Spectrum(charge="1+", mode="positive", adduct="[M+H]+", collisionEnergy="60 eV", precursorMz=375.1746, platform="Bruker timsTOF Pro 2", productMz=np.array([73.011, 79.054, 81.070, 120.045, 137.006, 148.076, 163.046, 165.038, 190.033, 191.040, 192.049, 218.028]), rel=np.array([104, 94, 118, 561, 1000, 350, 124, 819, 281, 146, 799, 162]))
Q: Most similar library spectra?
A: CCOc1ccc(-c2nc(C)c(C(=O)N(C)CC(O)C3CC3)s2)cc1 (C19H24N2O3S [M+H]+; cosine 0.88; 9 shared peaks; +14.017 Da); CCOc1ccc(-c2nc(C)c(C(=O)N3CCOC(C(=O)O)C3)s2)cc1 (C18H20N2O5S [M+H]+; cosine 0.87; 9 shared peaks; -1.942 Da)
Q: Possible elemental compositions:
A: C20H26N2O3S (+2.4 ppm), C19H31ClO3S (-2.5 ppm), C14H27N6O2PS (+5.2 ppm); 89 CHNOPSFCl formulas within 10 ppm
Q: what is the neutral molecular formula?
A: C20H26N2O3S
Q: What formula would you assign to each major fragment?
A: 218.028 C11H8NO2S+, 192.049 C10H10NOS+, 191.040 C10H9NOS+, 190.033 C10H8NOS+, 120.045 C7H6NO+
Q: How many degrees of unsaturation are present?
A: 9
Q: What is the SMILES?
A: CCOc1ccc(-c2nc(C)c(C(=O)N(C)CC3(O)CCCC3)s2)cc1
